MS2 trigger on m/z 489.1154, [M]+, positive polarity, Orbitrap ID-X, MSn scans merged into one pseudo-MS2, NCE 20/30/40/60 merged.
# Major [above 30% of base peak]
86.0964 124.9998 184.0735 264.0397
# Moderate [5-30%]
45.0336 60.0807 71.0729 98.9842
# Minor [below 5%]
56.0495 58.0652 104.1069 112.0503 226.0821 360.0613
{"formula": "C14H27N4O11P2+", "fragments": "184.0735 C5H15NO4P+; 124.9998 C2H6O4P+; 86.0964 C5H12N+", "diagnostic_ions": "184.0735 = phosphocholine head group, 104.1069 = choline, 60.0807 = protonated trimethylamine, 58.0652 = dimethyliminium", "class": "Pyrimidine nucleotides / Pyrimidine ribonucleotides", "groups": "alcohol, quaternary ammonium, phosphate, pyrimidine", "name": "CDP-choline", "smiles": "OP(=O)(OCC1OC(n2ccc(N)nc2=O)C(O)C1O)OP(=O)(O)OCC[N+](C)(C)C"}
